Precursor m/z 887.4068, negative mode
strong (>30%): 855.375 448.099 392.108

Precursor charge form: [M-H]-
What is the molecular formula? C49H54F2N8O6
Connectivity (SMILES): COC(=O)NC(C(=O)N1CC2(CC2)CC1c1ncc(-c2ccc3c(c2)C(F)(F)c2cc(-c4ccc5nc(C6C7CCC(C7)N6C(=O)C(NC(=O)OC)C(C)C)[nH]c5c4)ccc2-3)[nH]1)C(C)C
So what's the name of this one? Ledipasvir
Instrument: Orbitrap ID-X
CE: NCE 20%
